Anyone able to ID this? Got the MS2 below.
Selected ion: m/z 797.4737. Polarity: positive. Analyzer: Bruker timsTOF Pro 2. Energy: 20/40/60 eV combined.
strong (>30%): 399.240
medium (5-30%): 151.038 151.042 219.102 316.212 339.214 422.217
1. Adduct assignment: [2M+H]+
2. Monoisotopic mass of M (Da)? 398.2318
3. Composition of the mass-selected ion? C44H61N8O6+
4. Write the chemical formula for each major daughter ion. 399.240 C22H31N4O3+, 219.102 C13H15O3+, 151.038 C8H7O3+
5. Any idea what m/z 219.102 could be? C13H15O3+
6. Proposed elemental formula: C22H30N4O3
7. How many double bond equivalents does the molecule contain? 10
8. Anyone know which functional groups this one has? amide, methoxy, benzene ring, piperidine
9. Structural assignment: CCc1nc(C2CCN(C(=O)c3ccc(OC4CCCC4)c(OC)c3)CC2)n[nH]1
10. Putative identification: 1-[4-(cyclopentyloxy)-3-methoxybenzoyl]-4-(5-ethyl-1H-1,2,4-triazol-3-yl)piperidine
